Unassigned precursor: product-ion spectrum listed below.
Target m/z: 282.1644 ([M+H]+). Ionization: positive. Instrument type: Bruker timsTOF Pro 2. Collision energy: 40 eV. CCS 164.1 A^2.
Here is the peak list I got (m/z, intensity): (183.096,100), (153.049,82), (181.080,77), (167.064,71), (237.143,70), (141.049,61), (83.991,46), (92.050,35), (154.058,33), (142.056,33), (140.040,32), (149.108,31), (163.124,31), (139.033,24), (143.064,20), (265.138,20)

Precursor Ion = C14H24N3OS+
Formula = C14H23N3OS
Smiles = CC(C)c1cnc(SC(C(N)=O)C(C)C)n1C1CC1
